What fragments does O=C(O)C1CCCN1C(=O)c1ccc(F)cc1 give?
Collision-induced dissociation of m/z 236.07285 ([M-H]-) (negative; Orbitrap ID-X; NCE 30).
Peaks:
S (30-100%): m/z 95.02977 [C6H4F-], 96.04504 [C5H6NO-], 123.02470 [C7H4FO-], 164.05111, 190.06669 [C11H9FNO-]
M (5-30%): m/z 40.01886 [C2H2N-], 162.03546, 162.07181 [C10H9FN-], 192.08238 [C11H11FNO-], 236.07214 [C12H11FNO3-]
W (0-5%): m/z 93.03411, 136.05626 [C8H7FN-]
